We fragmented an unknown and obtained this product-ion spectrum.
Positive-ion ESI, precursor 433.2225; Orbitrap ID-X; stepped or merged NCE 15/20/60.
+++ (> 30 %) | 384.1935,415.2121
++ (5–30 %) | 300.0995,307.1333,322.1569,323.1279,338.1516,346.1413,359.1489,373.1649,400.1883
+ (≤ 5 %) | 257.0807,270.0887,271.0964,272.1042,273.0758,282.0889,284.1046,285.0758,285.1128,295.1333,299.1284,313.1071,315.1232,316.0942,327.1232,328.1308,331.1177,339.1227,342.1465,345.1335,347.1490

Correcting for [M+H]+, the parent compound comes out at 433.2225 - 1.0073 = 432.2152 Da.
Mass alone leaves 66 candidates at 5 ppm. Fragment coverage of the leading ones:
C24H32O7 +1.0 ppm, 83%
C22H34F2O4S +1.5 ppm, 83%
C16H36N2O9S +2.5 ppm, 79%
Rather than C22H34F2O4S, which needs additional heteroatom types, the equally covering C24H32O7 is selected (+1.0 ppm, RDBE 9).
Fragment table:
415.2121 C24H31O6+, loss of water (H2O)
384.1935 C23H28O5+, loss of CH5O2
373.1649 C21H25O6+, loss of C3H8O
359.1489 C20H23O6+, loss of C4H10O
346.1413 C19H22O6+, loss of C5H11O
338.1516 C21H22O4+, loss of C3H11O3
323.1279 C20H19O4+, loss of C4H14O3
Suggested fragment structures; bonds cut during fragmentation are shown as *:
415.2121 *C1(C)Cc2cc(OC)c(OC)c(OC)c2-c2c(cc(OC)c(OC)c2OC)CC1C
373.1649 *c1cc(OC)c(OC)c(OC)c1-c1c(CC(*)C)cc(OC)c(OC)c1OC
359.1489 *Cc1cc(OC)c(OC)c(OC)c1-c1c(C*)cc(OC)c(OC)c1OC
Origin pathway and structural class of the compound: Shikimates and Phenylpropanoids > Lignans
What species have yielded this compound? Schisandra chinensis, Schisandra rubriflora, Schisandra sphenanthera, Trigonella foenum-graecum and others
Hit: Schisandrin, C24H32O7, COc1cc2c(c(OC)c1OC)-c1c(cc(OC)c(OC)c1OC)CC(C)(O)C(C)C2
